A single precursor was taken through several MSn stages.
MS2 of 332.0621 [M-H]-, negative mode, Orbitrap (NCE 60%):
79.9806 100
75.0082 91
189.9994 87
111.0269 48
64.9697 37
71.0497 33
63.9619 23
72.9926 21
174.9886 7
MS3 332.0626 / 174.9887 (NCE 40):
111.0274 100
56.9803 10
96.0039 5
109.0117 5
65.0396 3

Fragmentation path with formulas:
C13H18NO5S2-, minus C7H11NO3 gives C6H7O2S2-
formula: C13H19NO5S2
smiles: Cc1cc(S(=O)(=O)N2CCC(OCC(=O)O)CC2)c(C)s1
